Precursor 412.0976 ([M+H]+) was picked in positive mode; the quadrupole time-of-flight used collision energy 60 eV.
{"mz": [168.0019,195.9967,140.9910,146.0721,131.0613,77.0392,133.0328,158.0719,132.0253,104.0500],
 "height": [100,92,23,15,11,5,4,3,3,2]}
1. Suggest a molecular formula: C20H15ClFN5O2
2. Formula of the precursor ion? C20H16ClFN5O2+
3. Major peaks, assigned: 195.9967 C9H4ClFNO+; 168.0019 C8H4ClFN+
4. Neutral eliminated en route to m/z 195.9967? C11H12N4O
5. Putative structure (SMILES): Cc1onc(-c2c(F)cccc2Cl)c1C(=O)NCc1nncn1-c1ccccc1
6. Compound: 3-(2-chloro-6-fluorophenyl)-5-methyl-N-[(4-phenyl-4H-1,2,4-triazol-3-yl)methyl]-1,2-oxazole-4-carboxamide
